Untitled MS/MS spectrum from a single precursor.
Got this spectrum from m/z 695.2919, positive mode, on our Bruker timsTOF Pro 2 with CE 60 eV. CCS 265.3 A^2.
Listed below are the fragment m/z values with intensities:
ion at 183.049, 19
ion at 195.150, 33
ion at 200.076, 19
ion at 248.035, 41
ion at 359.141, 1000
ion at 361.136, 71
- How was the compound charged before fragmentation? [2M+Na]+
- what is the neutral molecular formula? C17H24N2O3S
- Proposed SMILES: c1ccc(S(=O)(=O)CCCNC(=O)NC2CC3CCC2C3)cc1
